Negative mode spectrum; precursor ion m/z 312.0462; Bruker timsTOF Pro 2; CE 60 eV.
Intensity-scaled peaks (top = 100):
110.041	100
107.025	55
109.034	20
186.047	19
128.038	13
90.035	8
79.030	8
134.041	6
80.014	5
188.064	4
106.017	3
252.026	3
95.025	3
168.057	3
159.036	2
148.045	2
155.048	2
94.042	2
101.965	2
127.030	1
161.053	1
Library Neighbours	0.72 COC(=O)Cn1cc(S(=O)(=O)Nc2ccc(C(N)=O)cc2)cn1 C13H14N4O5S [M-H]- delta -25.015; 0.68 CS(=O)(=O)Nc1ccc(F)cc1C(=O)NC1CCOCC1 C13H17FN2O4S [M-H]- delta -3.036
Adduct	[M-H]-
Formula	C12H12FN3O4S
Fragments	110.041 C6H5FN-, 107.025 C5H3N2O-, 90.035 C6H4N-
Groups	ester; methoxy; aniline nitrogen; sulfonamide; benzene ring; pyrazole; aryl fluoride
Smiles	COC(=O)Cn1cc(S(=O)(=O)Nc2ccc(F)cc2)cn1
